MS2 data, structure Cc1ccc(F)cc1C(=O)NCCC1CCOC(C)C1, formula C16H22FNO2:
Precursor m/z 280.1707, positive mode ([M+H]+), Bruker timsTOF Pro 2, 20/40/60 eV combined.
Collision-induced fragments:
67.0542 , 0.022 [C5H7+]
81.0699 , 0.023 [C6H9+]
83.0291 , 0.123
109.0452 , 0.609 [C7H6F+]
109.1018 , 0.087 [C8H13+]
126.1283 , 0.028 [C8H16N+]
137.0402 , 1.000 [C8H6FO+]
154.0666 , 0.082 [C8H9FNO+]
166.0663 , 0.023 [C9H9FNO+]
262.1603 , 0.025 [C16H21FNO+]
280.1712 , 0.069 [C16H23FNO2+]
Ion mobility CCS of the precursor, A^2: 169.1
